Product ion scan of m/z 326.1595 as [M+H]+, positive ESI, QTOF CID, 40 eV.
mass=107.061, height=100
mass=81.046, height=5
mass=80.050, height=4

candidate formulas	C15H18F3N5 (+2.4 ppm), C17H24FNO2S (+3.2 ppm), C12H25ClFN5S (+5.8 ppm), C12H22F3N5S (-7.9 ppm), C10H21F2N7OS (+8.0 ppm); 27 CHNOPSFCl formulas within 10 ppm
formula	C15H18F3N5
groups	tertiary amine, piperidine, pyrazole, trifluoromethyl
smiles	C=Cn1cc(CN2CCCC(n3ccc(C(F)(F)F)n3)C2)cn1
name	1-[(1-ethenyl-1H-pyrazol-4-yl)methyl]-3-[3-(trifluoromethyl)-1H-pyrazol-1-yl]piperidine
